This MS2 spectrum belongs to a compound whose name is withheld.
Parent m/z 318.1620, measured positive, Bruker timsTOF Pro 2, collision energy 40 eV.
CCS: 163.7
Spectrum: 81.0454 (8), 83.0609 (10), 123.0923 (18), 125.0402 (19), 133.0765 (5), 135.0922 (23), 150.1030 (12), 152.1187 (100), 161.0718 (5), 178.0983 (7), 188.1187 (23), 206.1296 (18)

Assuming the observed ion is [M+H]+, M is 318.1620 - 1.0073 = 317.1547 Da.
Searched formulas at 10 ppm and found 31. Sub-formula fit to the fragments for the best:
C17H20FN3O2 +2.4 ppm, 100%
C17H23N3OS -4.6 ppm, 100%
C20H19N3O +6.0 ppm, 100%
The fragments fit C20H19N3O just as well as C17H20FN3O2, but the true formula is C17H20FN3O2 (+2.4 ppm, RDBE 9).
Given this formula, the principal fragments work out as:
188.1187 C11H14N3+, loss of C6H7FO2
152.1187 C8H14N3+, loss of C9H7FO2
150.1030 C8H12N3+, loss of C9H9FO2
135.0922 C8H11N2+, loss of C9H10FNO2
133.0765 C8H9N2+, loss of C9H12FNO2
125.0402 C7H6FO+, loss of C10H15N3O
83.0609 C4H7N2+, loss of C13H14FNO2
Rough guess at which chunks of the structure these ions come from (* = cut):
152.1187 *N1CCCC(c2ccn[nH]2)C1
150.1030 *N1CCCC(c2ccn[nH]2)C1
135.0922 *CCCC(C*)c1ccn[nH]1
133.0765 *CCCC(C*)c1ccn[nH]1
Here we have 3-(3-fluorophenoxy)-1-[3-(1H-pyrazol-5-yl)piperidin-1-yl]propan-1-one, C17H20FN3O2, whose SMILES is O=C(CCOc1cccc(F)c1)N1CCCC(c2ccn[nH]2)C1.
